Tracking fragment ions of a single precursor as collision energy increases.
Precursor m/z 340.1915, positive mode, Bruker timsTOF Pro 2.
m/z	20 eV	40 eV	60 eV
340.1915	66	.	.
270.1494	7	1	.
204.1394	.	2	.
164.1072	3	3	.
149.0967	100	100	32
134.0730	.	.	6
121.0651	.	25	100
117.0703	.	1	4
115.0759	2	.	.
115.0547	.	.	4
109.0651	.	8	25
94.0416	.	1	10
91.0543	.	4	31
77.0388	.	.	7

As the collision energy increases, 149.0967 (C10H13O+) gives way to 121.0651 (C8H9O+) as the dominant ion.
- Ionized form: [M+H]+
- Which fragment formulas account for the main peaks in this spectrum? 149.0967 C10H13O+; 121.0651 C8H9O+; 109.0651 C7H9O+; 94.0416 C6H6O+; 91.0543 C7H7+
- Anyone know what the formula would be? C21H25NO3
- Report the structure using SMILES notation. COc1ccc(C(C)(C)C(=O)N2CCOC(c3ccccc3)C2)cc1
- Which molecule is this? 2-(4-methoxyphenyl)-2-methyl-1-(2-phenylmorpholin-4-yl)propan-1-one
